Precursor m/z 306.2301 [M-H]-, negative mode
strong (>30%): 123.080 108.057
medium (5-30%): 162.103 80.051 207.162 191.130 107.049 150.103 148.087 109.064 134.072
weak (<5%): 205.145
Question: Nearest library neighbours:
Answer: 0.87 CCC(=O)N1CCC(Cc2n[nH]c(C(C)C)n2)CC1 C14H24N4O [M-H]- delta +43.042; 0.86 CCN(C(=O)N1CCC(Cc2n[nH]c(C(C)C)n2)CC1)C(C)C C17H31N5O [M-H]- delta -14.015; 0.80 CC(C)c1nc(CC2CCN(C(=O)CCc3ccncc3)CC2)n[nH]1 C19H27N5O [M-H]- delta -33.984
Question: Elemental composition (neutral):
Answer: C16H29N5O
Question: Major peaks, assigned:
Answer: 162.103 C9H12N3-; 108.057 C5H6N3-; 80.051 C5H6N-
Question: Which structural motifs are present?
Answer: urea, piperidine
Question: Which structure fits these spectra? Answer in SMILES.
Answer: CC(C)c1nc(CC2CCN(C(=O)N(C)C(C)C)CC2)n[nH]1
Question: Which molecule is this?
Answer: N-methyl-N-(propan-2-yl)-4-{[5-(propan-2-yl)-1H-1,2,4-triazol-3-yl]methyl}piperidine-1-carboxamide
Question: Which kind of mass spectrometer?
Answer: Bruker timsTOF Pro 2
Question: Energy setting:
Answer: 60 eV
Question: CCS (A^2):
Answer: 187.0
